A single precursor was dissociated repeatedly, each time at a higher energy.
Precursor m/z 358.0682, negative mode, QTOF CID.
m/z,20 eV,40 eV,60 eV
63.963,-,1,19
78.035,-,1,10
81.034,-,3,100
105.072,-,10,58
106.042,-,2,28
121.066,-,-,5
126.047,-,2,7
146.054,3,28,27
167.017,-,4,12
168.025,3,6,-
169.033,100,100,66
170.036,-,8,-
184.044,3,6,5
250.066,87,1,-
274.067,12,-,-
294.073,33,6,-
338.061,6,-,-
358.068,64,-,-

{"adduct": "[M-H]-", "formula": "C14H15F2N3O4S", "smiles": "CCc1ccc(S(=O)(=O)Nc2ccn(CC(F)F)n2)cc1C(=O)O"}
